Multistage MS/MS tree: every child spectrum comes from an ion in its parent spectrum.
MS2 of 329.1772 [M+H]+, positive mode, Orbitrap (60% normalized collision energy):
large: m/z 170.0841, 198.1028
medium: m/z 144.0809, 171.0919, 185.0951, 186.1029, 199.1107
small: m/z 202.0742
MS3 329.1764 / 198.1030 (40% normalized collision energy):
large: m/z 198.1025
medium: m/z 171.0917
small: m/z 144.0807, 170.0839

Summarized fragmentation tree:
C21H21N4+, minus C9H9N gives C12H12N3+
Composition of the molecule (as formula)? C21H20N4
Which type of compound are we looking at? Tryptamines and derivatives
Name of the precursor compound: Serdemetan
In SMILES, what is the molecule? c1ccc2c(CCNc3ccc(Nc4ccncc4)cc3)c[nH]c2c1
